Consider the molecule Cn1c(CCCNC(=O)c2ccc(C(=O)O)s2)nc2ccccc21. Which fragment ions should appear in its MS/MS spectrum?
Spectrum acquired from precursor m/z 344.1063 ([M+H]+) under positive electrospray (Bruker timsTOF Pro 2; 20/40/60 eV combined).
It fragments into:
# up to 5%
132.069 / 131.061 / 171.092
# 5 to 30%
154.980 / 145.077 / 110.990
# over 30%
344.108 / 173.108
